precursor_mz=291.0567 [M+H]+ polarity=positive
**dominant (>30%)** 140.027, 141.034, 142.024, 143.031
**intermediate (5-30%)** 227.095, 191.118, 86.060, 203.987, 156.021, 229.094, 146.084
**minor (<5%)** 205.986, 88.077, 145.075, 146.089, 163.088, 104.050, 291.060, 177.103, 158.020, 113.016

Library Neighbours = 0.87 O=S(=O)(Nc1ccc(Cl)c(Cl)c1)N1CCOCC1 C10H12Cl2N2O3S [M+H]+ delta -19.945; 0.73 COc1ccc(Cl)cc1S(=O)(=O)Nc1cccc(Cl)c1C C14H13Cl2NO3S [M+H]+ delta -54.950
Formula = C11H15ClN2O3S
Neutral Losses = C4H9NO (morpholine) to 203.987
Smiles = S(=O)(=O)(Nc1ccc(C)c(Cl)c1)N1CCOCC1
Name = N-(3-chloro-4-methylphenyl)morpholine-4-sulfonamide
Instrument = Bruker timsTOF Pro 2
Collision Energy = 20 eV
Ccs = 159.7
